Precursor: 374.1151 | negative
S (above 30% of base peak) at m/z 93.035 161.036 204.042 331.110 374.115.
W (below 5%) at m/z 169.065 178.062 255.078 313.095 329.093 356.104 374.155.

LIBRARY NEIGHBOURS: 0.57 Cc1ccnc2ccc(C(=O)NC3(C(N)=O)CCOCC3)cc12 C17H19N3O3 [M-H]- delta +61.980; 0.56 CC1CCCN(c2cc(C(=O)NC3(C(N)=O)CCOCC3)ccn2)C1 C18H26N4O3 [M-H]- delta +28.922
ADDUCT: [M-H]-
FORMULA: C21H17N3O4
PRECURSOR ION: C21H16N3O4-
FRAGMENTS: 356.104 C21H14N3O3-, 331.110 C20H15N2O3-, 204.042 C9H6N3O3-, 161.036 C8H5N2O2-, 93.035 C6H5O-
GROUPS: amide, benzene ring
SMILES: NC(=O)c1cc(NC(=O)c2cccc(Oc3ccccc3)c2)cc(C(N)=O)c1
INSTRUMENT: Bruker timsTOF Pro 2
COLLISION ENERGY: 40 eV
CCS: 200.8
